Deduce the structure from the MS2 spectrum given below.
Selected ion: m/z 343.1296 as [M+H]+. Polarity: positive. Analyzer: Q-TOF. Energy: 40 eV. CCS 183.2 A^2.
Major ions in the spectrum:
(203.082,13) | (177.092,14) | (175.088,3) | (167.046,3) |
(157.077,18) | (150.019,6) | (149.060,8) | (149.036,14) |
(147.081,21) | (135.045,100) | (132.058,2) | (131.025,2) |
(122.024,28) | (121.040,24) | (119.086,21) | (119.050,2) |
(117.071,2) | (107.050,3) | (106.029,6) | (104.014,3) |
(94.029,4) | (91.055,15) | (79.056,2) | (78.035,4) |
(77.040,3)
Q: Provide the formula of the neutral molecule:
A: C18H18N2O5
Q: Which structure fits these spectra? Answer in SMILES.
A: CC(C)(CNC(=O)c1cccc(C(=O)O)n1)c1ccc2c(c1)OCO2
